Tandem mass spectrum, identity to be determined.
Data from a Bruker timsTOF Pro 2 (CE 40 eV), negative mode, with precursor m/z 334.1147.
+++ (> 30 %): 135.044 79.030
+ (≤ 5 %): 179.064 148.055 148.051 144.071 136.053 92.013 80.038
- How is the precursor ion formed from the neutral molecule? [M-H]-
- Determine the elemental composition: C15H18FN5OS
- Report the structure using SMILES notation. Cc1nc(CN2CC(F)CC2CNC(=O)c2ccnnc2)cs1
- What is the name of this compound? N-{[(2S,4S)-4-fluoro-1-[(2-methyl-1,3-thiazol-4-yl)methyl]pyrrolidin-2-yl]methyl}pyridazine-4-carboxamide
